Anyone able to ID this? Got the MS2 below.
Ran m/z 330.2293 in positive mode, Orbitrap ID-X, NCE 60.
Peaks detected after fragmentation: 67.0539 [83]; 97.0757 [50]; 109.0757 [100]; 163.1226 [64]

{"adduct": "[M+H]+", "formula": "C18H27N5O", "smiles": "Cc1noc(C2CCN(Cc3cn(C)nc3C3CCCC3)CC2)n1"}
